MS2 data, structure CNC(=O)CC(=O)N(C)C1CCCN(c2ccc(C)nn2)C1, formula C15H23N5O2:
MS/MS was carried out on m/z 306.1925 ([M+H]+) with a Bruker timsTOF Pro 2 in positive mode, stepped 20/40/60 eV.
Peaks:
m/z,Abund,Ion
207.161,1.00,C11H19N4+
176.119,0.88,C10H14N3+
122.072,0.26,C6H8N3+
148.088,0.22,C8H10N3+
275.150,0.16,C14H19N4O2+
134.072,0.10,C7H8N3+
